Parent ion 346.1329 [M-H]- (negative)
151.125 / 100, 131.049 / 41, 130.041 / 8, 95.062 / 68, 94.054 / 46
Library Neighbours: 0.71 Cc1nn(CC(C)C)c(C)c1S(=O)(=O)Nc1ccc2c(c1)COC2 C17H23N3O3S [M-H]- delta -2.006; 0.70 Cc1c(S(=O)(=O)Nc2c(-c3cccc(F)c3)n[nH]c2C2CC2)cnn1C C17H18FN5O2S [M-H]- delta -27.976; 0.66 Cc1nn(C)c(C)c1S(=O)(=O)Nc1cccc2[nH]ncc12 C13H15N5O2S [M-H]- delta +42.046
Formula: C16H21N5O2S
Smiles: Cc1nn(C(C)(C)C)c(C)c1S(=O)(=O)Nc1cccc2[nH]cnc12
Instrument: Bruker timsTOF Pro 2
Collision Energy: 60 eV
Ccs: 180.5
